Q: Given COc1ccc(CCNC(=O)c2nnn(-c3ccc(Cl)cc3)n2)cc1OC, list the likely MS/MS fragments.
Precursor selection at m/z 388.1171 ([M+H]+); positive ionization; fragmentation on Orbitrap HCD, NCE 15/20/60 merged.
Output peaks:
98.999: 31 | 126.010: 52 | 127.018: 17 | 128.026: 25 | 150.067: 38 | 165.091: 85 | 190.086: 44 | 221.105: 23 | 234.100: 15 | 299.059: 27 | 315.090: 100 | 388.117: 43
